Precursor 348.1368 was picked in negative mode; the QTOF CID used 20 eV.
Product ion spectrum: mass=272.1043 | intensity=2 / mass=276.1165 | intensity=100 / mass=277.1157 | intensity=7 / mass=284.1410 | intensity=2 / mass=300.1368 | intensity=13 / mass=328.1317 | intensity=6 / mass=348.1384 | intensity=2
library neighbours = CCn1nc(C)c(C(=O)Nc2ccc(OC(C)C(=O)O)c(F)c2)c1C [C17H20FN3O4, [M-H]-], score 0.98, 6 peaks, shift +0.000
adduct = [M-H]-
neutral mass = 349.1438
formula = C17H20FN3O4
groups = carboxylic acid, amide, benzene ring, pyrazole, aryl fluoride
smiles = Cc1nn(C(C)C)cc1C(=O)Nc1ccc(OC(C)C(=O)O)c(F)c1
